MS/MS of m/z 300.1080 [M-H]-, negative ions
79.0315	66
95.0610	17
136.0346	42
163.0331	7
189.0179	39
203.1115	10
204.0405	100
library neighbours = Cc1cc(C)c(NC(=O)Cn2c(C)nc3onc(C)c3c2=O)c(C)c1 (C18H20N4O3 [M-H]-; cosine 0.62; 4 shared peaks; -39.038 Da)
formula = C12H14F3N5O
groups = amide; pyrazole; trifluoromethyl
smiles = Cc1cc(C(=O)Nc2c(C)c(C(F)(F)F)nn2C)n(C)n1
instrument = Bruker timsTOF Pro 2
collision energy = 60 eV
ccs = 167.6
